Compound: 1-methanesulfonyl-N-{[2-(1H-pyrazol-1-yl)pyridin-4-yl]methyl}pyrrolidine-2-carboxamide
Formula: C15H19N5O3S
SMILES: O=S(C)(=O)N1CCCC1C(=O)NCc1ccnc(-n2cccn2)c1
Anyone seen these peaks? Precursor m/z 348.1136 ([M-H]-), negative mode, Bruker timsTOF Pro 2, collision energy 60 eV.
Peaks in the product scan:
63.963	16 "O2S-"
67.031	38 "C3H3N2-"
78.988	8 "CH3O2S-"
117.047	6 "C7H5N2-"
120.013	6 "C3H6NO2S-"
144.057	100 "C8H6N3-"
146.073	9 "C8H8N3-"
158.071	3
158.075	3
270.134	2 "C14H16N5O-"
Collision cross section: 183.9
